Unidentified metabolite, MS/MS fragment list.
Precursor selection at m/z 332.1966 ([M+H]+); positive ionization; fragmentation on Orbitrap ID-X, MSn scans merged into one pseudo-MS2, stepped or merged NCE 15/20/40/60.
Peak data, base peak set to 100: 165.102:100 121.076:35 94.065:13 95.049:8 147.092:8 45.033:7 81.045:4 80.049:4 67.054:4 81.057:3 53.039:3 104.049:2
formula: C18H25N3O3
smiles: COc1ccc(OC)c(CNC2CCCc3c2cnn3CCO)c1
